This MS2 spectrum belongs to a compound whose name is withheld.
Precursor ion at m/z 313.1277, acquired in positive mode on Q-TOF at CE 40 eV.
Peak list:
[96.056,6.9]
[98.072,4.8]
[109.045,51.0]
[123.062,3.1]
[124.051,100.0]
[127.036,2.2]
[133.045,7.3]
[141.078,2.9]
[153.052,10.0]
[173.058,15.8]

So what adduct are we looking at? [M+H]+. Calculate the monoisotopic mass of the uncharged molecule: 312.1198. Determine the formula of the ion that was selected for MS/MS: C14H16F3N4O+. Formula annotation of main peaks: 173.058 C9H8F3+, 153.052 C9H7F2+, 124.051 C5H6N3O+, 98.072 C4H8N3+, 96.056 C4H6N3+. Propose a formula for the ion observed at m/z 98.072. C4H8N3+. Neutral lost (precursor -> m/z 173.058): C5H8N4O. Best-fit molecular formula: C14H15F3N4O. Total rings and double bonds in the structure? 8. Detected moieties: urea; benzene ring; pyrazole; trifluoromethyl. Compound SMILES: Cn1ccc(NC(=O)NC(C)(c2ccccc2)C(F)(F)F)n1.
